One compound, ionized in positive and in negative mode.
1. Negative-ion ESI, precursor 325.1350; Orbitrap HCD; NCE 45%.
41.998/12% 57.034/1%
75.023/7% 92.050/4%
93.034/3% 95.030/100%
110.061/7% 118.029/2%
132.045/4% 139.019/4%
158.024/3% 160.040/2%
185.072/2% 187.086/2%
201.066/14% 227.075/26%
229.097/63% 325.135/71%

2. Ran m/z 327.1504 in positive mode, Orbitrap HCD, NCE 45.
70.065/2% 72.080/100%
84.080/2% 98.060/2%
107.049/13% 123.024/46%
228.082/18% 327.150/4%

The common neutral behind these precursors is 326.1423 from 325.1350 as [M-H]-; 326.1431 from 327.1504 as [M+H]+.
Neutral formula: C19H19FN2O2
Peak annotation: from the [M-H]- precursor, 229.097 C13H13N2O2-, 201.066 C11H9N2O2-, 110.061 C6H8NO-, 95.030 C6H4F-, 41.998 CNO-
Candidate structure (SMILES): O=C(Nc1ccc(CC(=O)N2CCCC2)cc1)c1cccc(F)c1
